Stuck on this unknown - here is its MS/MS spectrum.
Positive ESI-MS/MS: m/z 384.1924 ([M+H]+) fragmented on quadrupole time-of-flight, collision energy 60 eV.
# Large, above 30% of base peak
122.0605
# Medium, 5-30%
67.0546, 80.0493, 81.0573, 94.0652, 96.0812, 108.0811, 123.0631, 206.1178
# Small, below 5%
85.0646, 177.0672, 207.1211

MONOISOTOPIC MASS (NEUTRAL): 383.1845. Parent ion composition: C21H26N3O4+. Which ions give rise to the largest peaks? 206.1178 C12H16NO2+; 122.0605 C7H8NO+; 108.0811 C7H10N+; 96.0812 C6H10N+; 94.0652 C6H8N+; 81.0573 C5H7N+; 80.0493 C5H6N+; 67.0546 C5H7+. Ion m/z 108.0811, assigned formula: C7H10N+. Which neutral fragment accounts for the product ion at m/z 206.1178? C9H10N2O2. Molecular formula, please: C21H25N3O4. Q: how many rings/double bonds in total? 11. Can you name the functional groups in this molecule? amide, lactam, benzene ring. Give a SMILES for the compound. Cc1cc(C(=O)Nc2ccc3c(c2)NC(=O)C(C)O3)c(C)n1C1CCOCC1.
